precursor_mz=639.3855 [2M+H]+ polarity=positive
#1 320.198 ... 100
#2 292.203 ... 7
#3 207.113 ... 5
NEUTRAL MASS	319.1896
FORMULA	C17H25N3O3
SMILES	CC(C)CC1C(=O)NCCN1C(=O)c1cc(C(C)C)[nH]c(=O)c1
NAME	4-[2-hydroxy-6-(propan-2-yl)pyridine-4-carbonyl]-3-(2-methylpropyl)piperazin-2-one
INSTRUMENT	Bruker timsTOF Pro 2
COLLISION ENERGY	40 eV
CCS	247.4
